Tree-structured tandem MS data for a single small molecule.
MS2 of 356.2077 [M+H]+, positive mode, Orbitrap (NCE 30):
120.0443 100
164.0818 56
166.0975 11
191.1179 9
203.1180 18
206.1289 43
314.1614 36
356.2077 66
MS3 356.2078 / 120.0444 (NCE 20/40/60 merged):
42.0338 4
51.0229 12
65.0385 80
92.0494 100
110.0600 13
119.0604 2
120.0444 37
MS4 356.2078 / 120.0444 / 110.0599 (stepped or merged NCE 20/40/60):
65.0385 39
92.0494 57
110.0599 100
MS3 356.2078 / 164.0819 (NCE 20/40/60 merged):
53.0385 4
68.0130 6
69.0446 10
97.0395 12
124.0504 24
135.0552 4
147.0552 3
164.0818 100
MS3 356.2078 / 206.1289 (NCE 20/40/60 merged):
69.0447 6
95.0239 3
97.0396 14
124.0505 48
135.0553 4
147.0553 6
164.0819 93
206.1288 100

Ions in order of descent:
C19H26N5O2+, minus C12H20N4O gives C7H6NO+
C19H26N5O2+, minus C11H16N2O gives C8H10N3O+
C19H26N5O2+, minus C8H10N2O gives C11H16N3O+
What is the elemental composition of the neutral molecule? C19H25N5O2. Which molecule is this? N,6-DIMETHYL-N-[1-(3-PROPOXYPYRAZIN-2-YL)PYRROLIDIN-3-YL]PYRIDINE-3-CARBOXAMIDE. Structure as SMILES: CCCOc1nccnc1N1CCC(N(C)C(=O)c2ccc(C)nc2)C1.
